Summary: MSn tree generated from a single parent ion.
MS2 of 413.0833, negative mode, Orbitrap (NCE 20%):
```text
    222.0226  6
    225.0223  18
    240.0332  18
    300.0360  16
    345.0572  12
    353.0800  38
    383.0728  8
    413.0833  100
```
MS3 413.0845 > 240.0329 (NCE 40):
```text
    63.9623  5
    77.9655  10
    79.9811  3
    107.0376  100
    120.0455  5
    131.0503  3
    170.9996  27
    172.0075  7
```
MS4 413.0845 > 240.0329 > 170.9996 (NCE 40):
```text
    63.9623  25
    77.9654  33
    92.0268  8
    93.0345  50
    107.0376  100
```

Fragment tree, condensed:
C17H21N2O6S2- -(C7H11NO2S)-> C10H10NO4S- -(C4H5O)-> C6H5NO3S-
adduct: [M-H]-
formula: C17H22N2O6S2
smiles: CC1(C)SCCN(S(=O)(=O)c2ccc(OCC#CCO)cc2)C1C(=O)NO
name: Apratastat
